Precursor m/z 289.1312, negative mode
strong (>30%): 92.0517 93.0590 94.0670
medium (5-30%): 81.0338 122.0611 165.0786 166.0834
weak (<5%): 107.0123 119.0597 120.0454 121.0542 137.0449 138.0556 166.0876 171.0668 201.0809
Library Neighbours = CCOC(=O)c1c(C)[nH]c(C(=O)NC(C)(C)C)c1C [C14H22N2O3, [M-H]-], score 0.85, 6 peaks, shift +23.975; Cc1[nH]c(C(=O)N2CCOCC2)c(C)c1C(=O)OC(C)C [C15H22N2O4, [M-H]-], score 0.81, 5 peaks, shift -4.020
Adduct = [M-H]-
Formula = C14H18N4O3
Smiles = CCOC(=O)c1c(C)[nH]c(C(=O)Nc2cnn(C)c2)c1C
Instrument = Bruker timsTOF Pro 2
Collision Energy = 60 eV
Ccs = 174.7
